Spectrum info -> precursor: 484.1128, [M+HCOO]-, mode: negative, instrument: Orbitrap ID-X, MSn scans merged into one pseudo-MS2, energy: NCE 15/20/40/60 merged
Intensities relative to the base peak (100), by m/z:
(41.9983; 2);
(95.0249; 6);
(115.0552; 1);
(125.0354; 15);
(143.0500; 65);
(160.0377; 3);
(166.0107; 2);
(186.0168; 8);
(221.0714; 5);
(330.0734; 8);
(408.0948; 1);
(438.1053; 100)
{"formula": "C23H16F3N3O3", "groups": "amide, alcohol, benzene ring, pyrimidine, trifluoromethyl", "smiles": "O=C(Nc1cccc(C(F)(F)F)c1)c1cccc2cc(Oc3cc(CO)ncn3)ccc12"}
